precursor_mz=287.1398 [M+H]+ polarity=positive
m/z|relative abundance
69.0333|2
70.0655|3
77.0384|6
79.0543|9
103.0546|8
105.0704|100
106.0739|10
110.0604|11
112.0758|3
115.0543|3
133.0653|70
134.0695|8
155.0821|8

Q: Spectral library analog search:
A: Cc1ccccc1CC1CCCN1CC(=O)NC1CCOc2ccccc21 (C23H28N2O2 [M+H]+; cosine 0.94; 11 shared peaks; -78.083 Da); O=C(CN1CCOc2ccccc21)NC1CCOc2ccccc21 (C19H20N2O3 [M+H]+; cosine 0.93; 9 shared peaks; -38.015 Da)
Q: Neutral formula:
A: C16H18N2O3
Q: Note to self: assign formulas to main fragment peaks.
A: 133.0653 C9H9O+; 110.0604 C6H8NO+; 105.0704 C8H9+
Q: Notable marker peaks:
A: 77.0384 = phenyl
Q: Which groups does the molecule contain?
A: amide, benzene ring
Q: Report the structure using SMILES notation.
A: Cc1noc(C)c1CC(=O)NC1CCOc2ccccc21
Q: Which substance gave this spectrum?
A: N-(3,4-dihydro-2H-1-benzopyran-4-yl)-2-(3,5-dimethyl-1,2-oxazol-4-yl)acetamide
Q: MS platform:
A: Bruker timsTOF Pro 2
Q: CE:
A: 40 eV
Q: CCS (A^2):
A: 173.4
